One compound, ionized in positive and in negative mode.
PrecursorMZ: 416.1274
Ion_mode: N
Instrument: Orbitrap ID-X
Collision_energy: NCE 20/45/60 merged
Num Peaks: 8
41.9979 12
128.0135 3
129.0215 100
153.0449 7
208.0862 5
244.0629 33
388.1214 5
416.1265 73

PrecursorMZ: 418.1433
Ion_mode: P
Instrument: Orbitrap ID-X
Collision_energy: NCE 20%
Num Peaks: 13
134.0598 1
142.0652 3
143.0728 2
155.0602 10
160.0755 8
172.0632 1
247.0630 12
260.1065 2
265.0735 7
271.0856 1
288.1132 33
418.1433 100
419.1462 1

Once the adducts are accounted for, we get 417.1347 from 416.1274 as [M-H]-, 417.1360 from 418.1433 as [M+H]+.
Neutral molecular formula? C23H20ClN5O
Fragment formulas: from the [M+H]+ precursor, 288.1132 C18H14N3O+; 247.0630 C13H12ClN2O+; 155.0602 C10H7N2+
Translate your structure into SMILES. Cc1nn(Cc2cccc(C(=O)NN=Cc3cccc4cccnc34)c2)c(C)c1Cl
